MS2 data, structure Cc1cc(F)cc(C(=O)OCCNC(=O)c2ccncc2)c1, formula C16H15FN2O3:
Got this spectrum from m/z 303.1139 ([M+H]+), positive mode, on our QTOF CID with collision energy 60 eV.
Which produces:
| m/z | rel. int. | ion |
|---|---|---|
| 78.0339 | 26 | C5H4N+ |
| 79.0417 | 91 | C5H5N+ |
| 83.0293 | 20 |  |
| 93.0576 | 20 |  |
| 94.0652 | 97 |  |
| 109.0450 | 100 | C7H6F+ |
| 121.0764 | 37 | C7H9N2+ |
| 137.0400 | 39 | C8H6FO+ |
